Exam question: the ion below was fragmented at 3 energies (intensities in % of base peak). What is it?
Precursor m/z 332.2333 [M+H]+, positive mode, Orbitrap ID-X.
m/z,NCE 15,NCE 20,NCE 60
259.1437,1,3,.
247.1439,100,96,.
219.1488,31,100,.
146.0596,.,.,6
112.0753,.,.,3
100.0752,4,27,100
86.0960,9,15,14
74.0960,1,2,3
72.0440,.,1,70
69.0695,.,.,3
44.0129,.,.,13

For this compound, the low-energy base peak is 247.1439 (C14H19N2O2+) and the high-energy base peak is 100.0752 (C5H10NO+).
What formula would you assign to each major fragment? 247.1439 C14H19N2O2+; 219.1488 C13H19N2O+; 100.0752 C5H10NO+; 86.0960 C5H12N+; 72.0440 C3H6NO+; 44.0129 CH2NO+
Neutral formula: C19H29N3O2
Putative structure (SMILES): CCN(CC)C(=O)NC(Cc1ccccc1)C(=O)N1CCCCC1
